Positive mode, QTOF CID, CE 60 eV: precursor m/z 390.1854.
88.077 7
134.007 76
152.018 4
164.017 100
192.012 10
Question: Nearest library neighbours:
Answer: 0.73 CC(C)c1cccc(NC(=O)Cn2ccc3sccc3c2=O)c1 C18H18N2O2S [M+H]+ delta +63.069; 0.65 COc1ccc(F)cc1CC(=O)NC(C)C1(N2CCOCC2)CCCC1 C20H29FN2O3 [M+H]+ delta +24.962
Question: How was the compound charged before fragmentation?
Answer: [M+H]+
Question: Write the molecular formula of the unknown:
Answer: C20H27N3O3S
Question: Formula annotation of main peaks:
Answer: 192.012 C9H6NO2S+, 164.017 C8H6NOS+, 152.018 C7H6NOS+, 134.007 C7H4NS+, 88.077 C4H10NO+
Question: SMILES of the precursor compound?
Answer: O=C(Cn1ccc2sccc2c1=O)NCC1(N2CCOCC2)CCCCC1
